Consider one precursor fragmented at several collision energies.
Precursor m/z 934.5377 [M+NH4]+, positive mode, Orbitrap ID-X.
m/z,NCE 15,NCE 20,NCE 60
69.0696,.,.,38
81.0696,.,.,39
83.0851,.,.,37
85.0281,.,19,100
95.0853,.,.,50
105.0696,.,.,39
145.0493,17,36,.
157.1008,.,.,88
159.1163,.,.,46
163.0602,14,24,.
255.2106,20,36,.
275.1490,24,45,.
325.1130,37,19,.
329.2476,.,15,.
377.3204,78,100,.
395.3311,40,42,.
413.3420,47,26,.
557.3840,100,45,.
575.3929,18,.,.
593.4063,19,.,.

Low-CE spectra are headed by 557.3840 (C34H53O6+); high-CE spectra are headed by 85.0281 (C4H5O2+).
fragments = 593.4063 C34H57O8+, 575.3929 C34H55O7+, 557.3840 C34H53O6+, 325.1130 C12H21O10+, 275.1490 C13H23O6+, 163.0602 C6H11O5+, 145.0493 C6H9O4+, 85.0281 C4H5O2+
formula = C46H76O18
name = challenge-130
smiles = CC(C)=C(C)CC(OC1OC(CO)C(O)C(O)C1O)C(C)C1CCC2C3CC=C4CC(OC5OC(COC6OC(CO)C(O)C(O)C6O)C(O)C(O)C5O)CC(O)C4(C)C3CCC12C
